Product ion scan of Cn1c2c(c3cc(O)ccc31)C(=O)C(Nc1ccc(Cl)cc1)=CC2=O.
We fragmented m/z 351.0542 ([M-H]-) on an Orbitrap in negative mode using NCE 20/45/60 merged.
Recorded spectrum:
131.0372 3
155.0371 2
170.0606 3 C11H8NO-
181.0404 4 C11H5N2O-
199.0269 4
214.0503 4 C12H8NO3-
225.0298 13 C12H5N2O3-
307.0265 3 C17H8ClN2O2-
308.0346 3 C17H9ClN2O2-
335.0215 6 C18H8ClN2O3-
336.0292 22 C18H9ClN2O3-
351.0524 100 C19H12ClN2O3-
